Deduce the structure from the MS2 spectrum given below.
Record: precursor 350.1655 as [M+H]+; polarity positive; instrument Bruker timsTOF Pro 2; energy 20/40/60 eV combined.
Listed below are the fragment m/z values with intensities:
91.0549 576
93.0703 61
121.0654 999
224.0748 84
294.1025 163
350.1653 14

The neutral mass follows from [M+H]+ as 350.1655 - 1.0073 = 349.1582 Da.
Exam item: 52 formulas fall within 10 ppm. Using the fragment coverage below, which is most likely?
C14H17F2N9 +2.1 ppm, 100%
C16H23N5O2S +2.8 ppm, 100%
C12H23N5O7 -4.4 ppm, 100%
C11H24ClN9S +5.2 ppm, 100%
NOTE: C16H23N5O2S and C14H17F2N9 tie on coverage -> reporting C16H23N5O2S (+2.8 ppm, RDBE 8)
Taking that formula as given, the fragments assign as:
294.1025 C12H16N5O2S+, loss of butene (C4H8)
224.0748 C11H14NO2S+, loss of C5H10N4
121.0654 C8H9O+, loss of C8H15N5OS
93.0703 C7H9+, loss of C9H15N5O2S
91.0549 C7H7+, loss of C9H17N5O2S; benzyl/tropylium
Fragment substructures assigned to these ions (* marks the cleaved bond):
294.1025 *n1nnnc1SCC(=O)N(C)Cc1ccccc1OC
224.0748 *SCC(=O)N(C)Cc1ccccc1OC
121.0654 *Cc1ccccc1OC
93.0703 *Cc1ccccc1*
It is 2-[(1-tert-butyl-1H-1,2,3,4-tetrazol-5-yl)sulfanyl]-N-[(2-methoxyphenyl)methyl]-N-methylacetamide, C16H23N5O2S; SMILES string COc1ccccc1CN(C)C(=O)CSc1nnnn1C(C)(C)C.
